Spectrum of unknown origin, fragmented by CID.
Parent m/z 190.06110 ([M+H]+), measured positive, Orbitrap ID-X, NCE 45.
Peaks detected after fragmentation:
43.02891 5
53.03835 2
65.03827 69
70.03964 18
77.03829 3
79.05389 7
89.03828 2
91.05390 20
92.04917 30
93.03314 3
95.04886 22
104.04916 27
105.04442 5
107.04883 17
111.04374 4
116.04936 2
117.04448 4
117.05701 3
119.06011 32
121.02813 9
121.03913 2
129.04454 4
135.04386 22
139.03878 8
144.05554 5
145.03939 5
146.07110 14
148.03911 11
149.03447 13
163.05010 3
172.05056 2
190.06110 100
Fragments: 107.04883 C7H7O+; 95.04886 C6H7O+; 70.03964 C2H4N3+
Formula: C9H7N3O2
Rdbe: 8
Smiles: O=C(O)c1ccc(-n2cncn2)cc1
